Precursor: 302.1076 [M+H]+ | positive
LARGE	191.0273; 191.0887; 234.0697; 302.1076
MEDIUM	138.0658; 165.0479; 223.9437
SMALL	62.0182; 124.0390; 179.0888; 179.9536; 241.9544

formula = C14H15N5OS
precursor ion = C14H16N5OS+
smiles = c1cnn(CCNC(=O)c2sc(-n3cccc3)nc2C)c1
name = 4-methyl-N-[2-(1H-pyrazol-1-yl)ethyl]-2-(1H-pyrrol-1-yl)-1,3-thiazole-5-carboxamide
instrument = Orbitrap ID-X
collision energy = NCE 15
